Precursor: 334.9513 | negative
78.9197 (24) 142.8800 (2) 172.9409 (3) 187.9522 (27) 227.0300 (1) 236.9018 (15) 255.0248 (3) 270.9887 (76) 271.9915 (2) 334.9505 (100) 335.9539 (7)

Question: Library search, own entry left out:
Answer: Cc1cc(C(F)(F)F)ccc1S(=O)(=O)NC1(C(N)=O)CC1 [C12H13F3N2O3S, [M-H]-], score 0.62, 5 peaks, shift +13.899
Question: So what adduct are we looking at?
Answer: [M-H]-
Question: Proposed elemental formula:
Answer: C10H10BrFN2O3S
Question: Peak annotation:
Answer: 172.9409 C6H3BrF-, 78.9197 Br-
Question: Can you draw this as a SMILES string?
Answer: NC(=O)C1(NS(=O)(=O)c2cc(F)ccc2Br)CC1
Question: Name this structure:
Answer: 1-(2-bromo-5-fluorobenzenesulfonamido)cyclopropane-1-carboxamide
Question: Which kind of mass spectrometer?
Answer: Bruker timsTOF Pro 2
Question: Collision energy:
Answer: 20 eV
Question: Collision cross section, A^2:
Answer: 155.7
